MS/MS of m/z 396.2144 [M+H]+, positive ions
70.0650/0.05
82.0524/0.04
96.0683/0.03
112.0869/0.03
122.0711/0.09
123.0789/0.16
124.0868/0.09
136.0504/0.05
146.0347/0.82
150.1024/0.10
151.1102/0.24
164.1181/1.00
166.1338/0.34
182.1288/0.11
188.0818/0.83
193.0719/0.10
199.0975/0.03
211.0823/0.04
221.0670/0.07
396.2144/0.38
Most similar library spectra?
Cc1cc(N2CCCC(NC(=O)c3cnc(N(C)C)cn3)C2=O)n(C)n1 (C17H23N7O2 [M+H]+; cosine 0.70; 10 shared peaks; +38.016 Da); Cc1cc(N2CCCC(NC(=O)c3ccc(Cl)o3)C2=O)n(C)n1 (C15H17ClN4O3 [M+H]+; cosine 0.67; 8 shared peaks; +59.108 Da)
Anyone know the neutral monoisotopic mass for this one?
395.2070
Formula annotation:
C20H25N7O2
Precursor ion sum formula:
C20H26N7O2+
Key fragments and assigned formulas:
193.0719 C8H9N4O2+; 188.0818 C10H10N3O+; 182.1288 C9H16N3O+; 166.1338 C9H16N3+; 164.1181 C9H14N3+; 151.1102 C8H13N3+; 146.0347 C7H4N3O+; 123.0789 C6H9N3+
Resolved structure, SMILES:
C(C)(C)n1ncc2cc(C(=O)NC3CCCN(c4cc(C)nn4C)C3=O)cnc21
Instrument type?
Orbitrap ID-X
Which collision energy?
NCE 20/30/45/60 merged
